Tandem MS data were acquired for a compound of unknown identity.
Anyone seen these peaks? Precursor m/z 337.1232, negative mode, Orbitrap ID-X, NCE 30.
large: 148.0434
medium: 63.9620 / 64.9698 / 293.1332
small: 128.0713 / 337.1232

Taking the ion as [M-H]-, the neutral mass is 337.1232 + 1.0073 = 338.1305 Da.
Mass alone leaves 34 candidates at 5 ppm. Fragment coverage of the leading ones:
C9H22N8O2S2 -0.7 ppm, 100%
C16H22N2O4S +1.3 ppm, 100%
C13H23FN2O5S -2.1 ppm, 100%
C11H23ClN6O2S +3.9 ppm, 100%
C10H23N6O3PS +4.4 ppm, 100%
The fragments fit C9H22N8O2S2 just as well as C16H22N2O4S, but the true formula is C16H22N2O4S (+1.3 ppm, RDBE 7).
My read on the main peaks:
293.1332 C15H21N2O2S-, loss of carbon dioxide (CO2)
148.0434 C5H10NO2S-, loss of C11H11NO2
64.9698 HO2S-, loss of C16H20N2O2
63.9620 O2S-, loss of C16H21N2O2
Substructures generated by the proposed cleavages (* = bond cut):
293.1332 *C1CCCN(S(=O)(=O)N(Cc2ccccc2)C2CC2)C1
148.0434 *C1CCCN(S(*)(=O)=O)C1
The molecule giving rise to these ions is O=C(O)C1CCCN(S(=O)(=O)N(Cc2ccccc2)C2CC2)C1 (C16H22N2O4S).
